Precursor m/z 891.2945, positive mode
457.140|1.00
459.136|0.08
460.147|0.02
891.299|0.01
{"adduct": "[2M+Na]+", "formula": "C21H26N2O6S", "rdbe": "10", "instrument": "Bruker timsTOF Pro 2", "collision_energy": "20/40/60 eV combined", "ccs": "283.6"}
